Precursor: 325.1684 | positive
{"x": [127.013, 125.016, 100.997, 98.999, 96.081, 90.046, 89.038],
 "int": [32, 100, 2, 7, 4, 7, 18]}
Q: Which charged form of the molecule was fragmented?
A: [M+H]+
Q: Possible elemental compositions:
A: C17H25ClN2O2 (+2.1 ppm), C12H26Cl2N6 (+4.7 ppm), C23H20N2 (-4.7 ppm), C9H22FN8O2P (+7.4 ppm), C14H25FO7 (+8.3 ppm); 33 CHNOPSFCl formulas within 10 ppm
Q: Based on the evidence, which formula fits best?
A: C17H25ClN2O2
Q: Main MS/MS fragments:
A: 125.016 C7H6Cl+, 96.081 C6H10N+, 90.046 C7H6+, 89.038 C7H5+
Q: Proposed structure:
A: COCCC(=O)NCC1CCN(Cc2ccccc2Cl)CC1
Q: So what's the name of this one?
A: N-({1-[(2-chlorophenyl)methyl]piperidin-4-yl}methyl)-3-methoxypropanamide
Q: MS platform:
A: Bruker timsTOF Pro 2
Q: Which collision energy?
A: 60 eV
Q: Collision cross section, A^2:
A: 174.3
